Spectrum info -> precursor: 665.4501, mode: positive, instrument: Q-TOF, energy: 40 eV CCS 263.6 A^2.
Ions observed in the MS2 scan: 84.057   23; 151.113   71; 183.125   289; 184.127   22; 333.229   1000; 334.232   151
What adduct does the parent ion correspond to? [2M+H]+. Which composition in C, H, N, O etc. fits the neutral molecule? C18H28N4O2. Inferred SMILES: COC1CC(c2nncn2C)N(C(=O)C=C2CCC(C)(C)CC2)C1.
